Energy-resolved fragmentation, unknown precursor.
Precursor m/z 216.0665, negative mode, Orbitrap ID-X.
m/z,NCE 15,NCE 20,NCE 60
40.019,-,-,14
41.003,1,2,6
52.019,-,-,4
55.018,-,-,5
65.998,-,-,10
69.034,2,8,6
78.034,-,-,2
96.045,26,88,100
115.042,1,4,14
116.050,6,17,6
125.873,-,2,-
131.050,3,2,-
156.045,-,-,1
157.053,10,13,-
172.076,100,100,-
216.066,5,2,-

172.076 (C11H10NO-) dominates at low energy and 96.045 (C5H6NO-) at high energy.
adduct	[M-H]-
fragments	172.076 C11H10NO-; 157.053 C10H7NO-; 116.050 C8H6N-; 115.042 C8H5N-; 96.045 C5H6NO-; 65.998 C3NO-
formula	C12H11NO3
smiles	c1(-c2ccccc2)noc(CC)c1C(=O)O
